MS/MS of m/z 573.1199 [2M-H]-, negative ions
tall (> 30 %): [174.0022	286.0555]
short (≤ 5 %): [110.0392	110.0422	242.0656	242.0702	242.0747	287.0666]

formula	C12H14FNO4S
fragments	286.0555 C12H13FNO4S-
groups	carboxylic acid; sulfonamide; benzene ring; aryl fluoride
smiles	O=C(O)C1CCC(NS(=O)(=O)c2ccc(F)cc2)C1
instrument	Bruker timsTOF Pro 2
collision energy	stepped 20/40/60 eV
ccs	219.6
